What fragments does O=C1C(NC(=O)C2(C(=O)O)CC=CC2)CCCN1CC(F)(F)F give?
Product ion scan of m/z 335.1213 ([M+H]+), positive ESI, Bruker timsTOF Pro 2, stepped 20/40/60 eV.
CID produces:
'70.0659' '7' C4H8N+
'93.0340' '18' C6H5O+
'110.0217' '11' C3H3F3N+
'112.0373' '9' C3H5F3N+
'152.0686' '57' C6H9F3N+
'179.0801' '7' C7H10F3N2+
'180.0636' '10' C7H9F3NO+
'195.0744' '24' C7H10F3N2O+
'197.0902' '37' C7H12F3N2O+
'223.0692' '95' C8H10F3N2O2+
'317.1111' '100' C14H16F3N2O3+
'335.1223' '18' C14H18F3N2O4+
